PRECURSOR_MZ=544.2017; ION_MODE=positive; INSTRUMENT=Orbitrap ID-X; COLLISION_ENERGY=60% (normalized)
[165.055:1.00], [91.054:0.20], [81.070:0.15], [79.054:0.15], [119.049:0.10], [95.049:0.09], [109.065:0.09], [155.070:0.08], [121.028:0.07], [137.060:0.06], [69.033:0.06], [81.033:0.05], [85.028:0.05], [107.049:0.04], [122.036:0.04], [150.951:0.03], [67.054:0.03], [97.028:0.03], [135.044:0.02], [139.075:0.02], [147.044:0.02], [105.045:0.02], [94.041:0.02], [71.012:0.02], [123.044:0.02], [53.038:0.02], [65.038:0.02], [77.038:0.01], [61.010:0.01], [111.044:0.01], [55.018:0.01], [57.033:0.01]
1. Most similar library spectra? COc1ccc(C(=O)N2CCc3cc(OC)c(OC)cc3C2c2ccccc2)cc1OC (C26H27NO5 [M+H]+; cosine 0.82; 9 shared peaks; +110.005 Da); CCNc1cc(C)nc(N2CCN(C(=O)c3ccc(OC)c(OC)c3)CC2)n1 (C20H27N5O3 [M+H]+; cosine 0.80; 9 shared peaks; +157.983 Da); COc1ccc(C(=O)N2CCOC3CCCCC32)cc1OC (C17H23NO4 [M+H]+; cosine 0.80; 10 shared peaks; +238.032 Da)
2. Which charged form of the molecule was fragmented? [M+NH4]+
3. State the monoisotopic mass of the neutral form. 526.1686
4. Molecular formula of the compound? C24H30O13
5. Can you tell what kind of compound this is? Phenylpropanoids and polyketides > Tannins > Hydrolyzable tannins
6. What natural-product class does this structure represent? Terpenoids > Monoterpenoids
7. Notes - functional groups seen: ester, alcohol, methoxy, glycoside, benzene ring, epoxide
8. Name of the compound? 6-O-Veratroylcatalpol
9. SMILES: COc1ccc(C(=O)OC2C3C=COC(OC4OC(CO)C(O)C(O)C4O)C3C3(CO)OC23)cc1OC
10. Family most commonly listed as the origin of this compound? Plantaginaceae
